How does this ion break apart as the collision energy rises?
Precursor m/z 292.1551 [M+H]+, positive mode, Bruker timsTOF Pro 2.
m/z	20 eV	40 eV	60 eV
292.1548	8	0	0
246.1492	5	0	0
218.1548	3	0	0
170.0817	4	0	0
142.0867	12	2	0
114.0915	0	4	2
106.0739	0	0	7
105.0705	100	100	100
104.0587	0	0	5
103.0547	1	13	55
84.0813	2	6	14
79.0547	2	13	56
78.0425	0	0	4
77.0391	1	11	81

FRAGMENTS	142.0867 C7H12NO2+, 105.0705 C8H9+, 103.0547 C8H7+, 84.0813 C5H10N+, 79.0547 C6H7+, 77.0391 C6H5+
FORMULA	C16H21NO4
SMILES	O=C(O)C1CCCCN1C(=O)COCCc1ccccc1
